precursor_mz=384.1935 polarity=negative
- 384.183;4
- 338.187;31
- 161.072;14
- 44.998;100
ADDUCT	[M+HCOO]-
CANDIDATE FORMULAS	C15H28F3N3S (-0.9 ppm), C20H25N3O2 (+1.8 ppm), C10H23F2N9O2 (+3.0 ppm), C17H29ClF3N (+3.6 ppm), C15H26ClN7 (+4.4 ppm); 15 CHNOPSFCl formulas within 5 ppm
FORMULA	C20H25N3O2
RDBE	10
SMILES	C1CCC2C3CC(NC(=O)Nc4ccc5c(c4)C(=O)NCC5)C(C3)C12
INSTRUMENT	Orbitrap ID-X
COLLISION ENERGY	NCE 20
